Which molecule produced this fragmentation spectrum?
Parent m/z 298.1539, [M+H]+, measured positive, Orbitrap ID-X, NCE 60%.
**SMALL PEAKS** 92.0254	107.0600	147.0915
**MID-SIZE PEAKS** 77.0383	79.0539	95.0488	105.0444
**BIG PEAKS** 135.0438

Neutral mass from [M+H]+: 298.1539 - 1.0073 = 297.1466 Da.
Searched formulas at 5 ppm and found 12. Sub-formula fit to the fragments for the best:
C12H19F4N3O +0.7 ppm, 25%
C10H16FN9O +1.5 ppm, 36%
C17H19N3O2 -3.7 ppm, 100%
C8H21FN7O2P -4.1 ppm, 26%
C9H21ClFN7O -4.7 ppm, 67%
Fragment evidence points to C17H19N3O2; deviation -3.7 ppm, 10 rings plus double bonds.
My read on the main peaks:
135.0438 C8H7O2+, loss of C9H13N3; methylenedioxybenzyl or methoxybenzoyl
105.0444 C6H5N2+, loss of C11H15NO2
95.0488 C6H7O+, loss of C11H13N3O
79.0539 C6H7+, loss of C11H13N3O2
77.0383 C6H5+, loss of C11H15N3O2; phenyl
Candidate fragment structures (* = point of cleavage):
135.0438 *C(=O)c1ccccc1OC
95.0488 *Oc1ccccc1*
79.0539 *c1ccccc1*
77.0383 *c1ccccc1*
Compound: COc1ccccc1C(=O)NC1CCN(c2ccccn2)C1; Formula: C17H19N3O2
